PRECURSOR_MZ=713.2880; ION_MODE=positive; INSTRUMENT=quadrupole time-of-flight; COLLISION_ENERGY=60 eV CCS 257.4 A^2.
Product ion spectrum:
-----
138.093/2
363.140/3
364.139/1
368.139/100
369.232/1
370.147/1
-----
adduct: [2M+Na]+
formula: C18H20FN3O3
name: 2-[4-(7-fluoroquinoxaline-6-carbonyl)morpholin-3-yl]cyclopentan-1-ol
smiles: O=C(c1cc2nccnc2cc1F)N1CCOCC1C1CCCC1O
